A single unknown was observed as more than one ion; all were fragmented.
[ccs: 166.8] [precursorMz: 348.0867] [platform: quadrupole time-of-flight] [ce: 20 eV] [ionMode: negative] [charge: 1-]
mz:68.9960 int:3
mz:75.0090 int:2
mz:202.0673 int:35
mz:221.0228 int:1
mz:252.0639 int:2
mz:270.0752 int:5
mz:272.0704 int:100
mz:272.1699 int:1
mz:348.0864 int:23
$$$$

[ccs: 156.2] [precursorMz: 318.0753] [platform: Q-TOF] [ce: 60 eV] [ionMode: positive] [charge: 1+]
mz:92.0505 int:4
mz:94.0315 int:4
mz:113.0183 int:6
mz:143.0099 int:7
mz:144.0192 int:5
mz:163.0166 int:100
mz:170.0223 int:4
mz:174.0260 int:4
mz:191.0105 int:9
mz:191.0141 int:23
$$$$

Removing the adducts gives 349.0940 from 348.0867 as [M-H]-; 349.0942 from 318.0753 as [M+H-CH3OH]+.
1. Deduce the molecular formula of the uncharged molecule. C15H15F4NO4
2. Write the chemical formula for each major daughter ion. from the [M-H]- precursor, 272.0704 C13H10F4NO-; 270.0752 C13H11F3NO2-; 202.0673 C12H9FNO-
3. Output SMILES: COCC1(C(=O)O)CCCN1C(=O)c1ccc(F)cc1C(F)(F)F
4. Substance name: 1-[4-fluoro-2-(trifluoromethyl)benzoyl]-2-(methoxymethyl)pyrrolidine-2-carboxylic acid
